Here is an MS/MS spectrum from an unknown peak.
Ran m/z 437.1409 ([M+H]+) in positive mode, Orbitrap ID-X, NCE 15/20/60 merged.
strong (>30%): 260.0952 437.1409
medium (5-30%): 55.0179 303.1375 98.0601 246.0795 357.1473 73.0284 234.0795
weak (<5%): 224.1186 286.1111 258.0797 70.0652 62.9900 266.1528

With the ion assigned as [M+H]+, the free molecule has mass 437.1409 - 1.0073 = 436.1336.
How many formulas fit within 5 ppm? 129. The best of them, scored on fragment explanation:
C20H25ClN4O3S +0.1 ppm, 100%
C17H28N2O7S2 -0.4 ppm, 99%
C19H25N4O4PS +0.5 ppm, 100%
C18H18F6N4O2 +0.5 ppm, 99%
C12H25N10O2PS2 -1.1 ppm, 100%
Both C20H25ClN4O3S and C19H25N4O4PS annotate the same product ions, yet the formula is C20H25ClN4O3S (+0.1 ppm, RDBE 10).
Which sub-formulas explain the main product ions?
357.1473 C19H22ClN4O+, loss of CH4O2S
303.1375 C16H20ClN4+, loss of C4H6O3S
286.1111 C16H17ClN3+, loss of C4H9NO3S
260.0952 C14H15ClN3+, loss of C6H11NO3S
246.0795 C13H13ClN3+, loss of C7H13NO3S
234.0795 C12H13ClN3+, loss of C8H13NO3S
224.1186 C14H14N3+, loss of C6H12ClNO3S
98.0601 C5H8NO+, loss of C15H18ClN3O2S
55.0179 C3H3O+, loss of C17H23ClN4O2S
Here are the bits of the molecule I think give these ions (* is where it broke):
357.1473 *CCC(=O)N1CCN(c2cc(-c3ncc(C)cc3C)c(Cl)cn2)CC1
303.1375 *N1CCN(c2cc(-c3ncc(C)cc3C)c(Cl)cn2)CC1
286.1111 *CCN(CC*)c1cc(-c2ncc(C)cc2C)c(Cl)cn1
234.0795 *N(*)c1cc(-c2ncc(C)cc2C)c(Cl)cn1
Q: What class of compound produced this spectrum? Piperazines
Result: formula C20H25ClN4O3S, SMILES Cc1cnc(-c2cc(N3CCN(C(=O)CCS(C)(=O)=O)CC3)ncc2Cl)c(C)c1
